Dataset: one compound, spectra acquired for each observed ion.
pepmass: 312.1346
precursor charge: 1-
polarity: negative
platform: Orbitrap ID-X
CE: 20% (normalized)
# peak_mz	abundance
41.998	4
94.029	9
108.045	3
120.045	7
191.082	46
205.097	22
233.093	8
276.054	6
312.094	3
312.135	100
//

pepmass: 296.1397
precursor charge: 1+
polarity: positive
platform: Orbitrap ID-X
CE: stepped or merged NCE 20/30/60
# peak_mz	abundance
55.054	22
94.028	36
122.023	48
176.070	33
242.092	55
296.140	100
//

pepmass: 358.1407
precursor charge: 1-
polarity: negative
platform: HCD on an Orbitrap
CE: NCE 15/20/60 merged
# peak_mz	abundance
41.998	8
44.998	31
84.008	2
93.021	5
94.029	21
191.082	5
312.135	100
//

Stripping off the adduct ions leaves 313.1419 from 312.1346 as [M-H]-; 313.1430 from 296.1397 as [M+H-H2O]+; 313.1425 from 358.1407 as [M+HCOO]-.
- Proposed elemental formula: C17H19N3O3
- For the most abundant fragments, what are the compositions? from the [M-H]- precursor, 233.093 C12H13N2O3-, 205.097 C11H13N2O2-, 191.082 C10H11N2O2-, 120.045 C7H6NO-, 94.029 C5H4NO-
- Give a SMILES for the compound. O=C(NCC(O)c1ccccn1)c1ccnc(OCC2CC2)c1
